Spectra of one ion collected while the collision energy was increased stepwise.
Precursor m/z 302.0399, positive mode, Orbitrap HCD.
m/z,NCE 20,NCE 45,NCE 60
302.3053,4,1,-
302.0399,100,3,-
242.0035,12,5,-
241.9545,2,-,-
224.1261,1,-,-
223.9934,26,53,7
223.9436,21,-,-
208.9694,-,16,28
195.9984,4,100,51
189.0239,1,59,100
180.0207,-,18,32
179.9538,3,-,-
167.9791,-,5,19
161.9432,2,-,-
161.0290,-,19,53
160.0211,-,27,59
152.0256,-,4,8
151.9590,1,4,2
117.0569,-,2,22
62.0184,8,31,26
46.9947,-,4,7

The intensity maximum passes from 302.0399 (C16H13ClNOS+) at low energy to 189.0239 (C10H7NOS+) at high energy.
Adduct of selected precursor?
[M+H]+
Identify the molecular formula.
C16H12ClNOS
Candidate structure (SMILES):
Cn1c(=O)c(Sc2ccccc2)c(Cl)c2ccccc21
